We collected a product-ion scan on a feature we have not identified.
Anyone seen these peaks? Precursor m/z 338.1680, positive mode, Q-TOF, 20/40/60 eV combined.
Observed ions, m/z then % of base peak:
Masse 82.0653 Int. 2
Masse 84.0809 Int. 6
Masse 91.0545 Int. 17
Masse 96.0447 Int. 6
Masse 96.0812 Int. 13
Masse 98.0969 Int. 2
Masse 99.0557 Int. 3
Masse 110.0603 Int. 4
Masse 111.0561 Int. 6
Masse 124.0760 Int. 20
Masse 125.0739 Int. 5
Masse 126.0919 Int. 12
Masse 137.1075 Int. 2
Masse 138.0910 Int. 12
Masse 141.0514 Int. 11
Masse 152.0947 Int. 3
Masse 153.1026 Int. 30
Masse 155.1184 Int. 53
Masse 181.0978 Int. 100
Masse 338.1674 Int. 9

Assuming [M+H]+, what neutral mass results? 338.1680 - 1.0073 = 337.1607 Da.
Formula: C17H21F2N3O2, +1.6 ppm, RDBE 8 (one of 37 candidates at 10 ppm).
Annotated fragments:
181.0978 C9H13N2O2+, loss of C8H9F2N
155.1184 C8H15N2O+, loss of C9H7F2NO
153.1026 C8H13N2O+, loss of C9H9F2NO
141.0514 C8H7F2+, loss of C9H15N3O2
138.0910 C8H12NO+, loss of C9H10F2N2O
126.0919 C7H12NO+, loss of C10H10F2N2O
124.0760 C7H10NO+, loss of C10H12F2N2O
96.0812 C6H10N+, loss of C11H12F2N2O2
91.0545 C7H7+, loss of C10H15F2N3O2; benzyl/tropylium
Structural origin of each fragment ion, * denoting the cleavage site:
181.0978 *C(=O)N1CCCC2C(=O)N(C)CC21
155.1184 *N1CCCC2C(=O)N(C)CC21
153.1026 *N1CCCC2C(=O)N(C)CC21
141.0514 *C(c1ccccc1)C(F)F
The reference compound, CN1CC2C(CCCN2C(=O)NC(c2ccccc2)C(F)F)C1=O, has the formula C17H21F2N3O2.
